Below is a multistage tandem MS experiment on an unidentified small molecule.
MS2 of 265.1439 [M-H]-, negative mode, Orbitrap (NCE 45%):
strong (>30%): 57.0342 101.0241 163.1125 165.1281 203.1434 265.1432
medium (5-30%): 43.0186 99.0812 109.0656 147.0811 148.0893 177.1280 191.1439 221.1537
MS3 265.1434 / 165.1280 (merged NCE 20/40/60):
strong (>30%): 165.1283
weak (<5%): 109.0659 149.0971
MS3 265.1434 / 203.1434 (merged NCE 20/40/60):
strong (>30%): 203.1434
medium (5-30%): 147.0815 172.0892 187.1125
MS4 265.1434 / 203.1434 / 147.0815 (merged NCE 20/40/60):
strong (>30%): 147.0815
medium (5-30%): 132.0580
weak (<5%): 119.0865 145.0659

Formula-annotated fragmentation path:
C15H21O4-, minus C4H4O3 gives C11H17O-
C15H21O4-, minus CH2O3 gives C14H19O-, minus C4H8 gives C10H11O-
formula: C15H22O4
smiles: CC1C(=O)CC2C3C(O)CC(C(=O)O)C12CC3(C)C
